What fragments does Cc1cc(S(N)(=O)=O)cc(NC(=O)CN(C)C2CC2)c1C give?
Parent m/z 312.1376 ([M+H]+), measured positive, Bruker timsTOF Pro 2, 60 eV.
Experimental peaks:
- Minor, ≤ 5 %: 70.065 77.039 82.066 103.055 105.070 115.055 145.089 146.059 173.108
- Moderate, 5–30 %: 68.050 91.055 117.057 130.065 131.073 132.081 133.088 144.081
- Major, > 30 %: 84.081
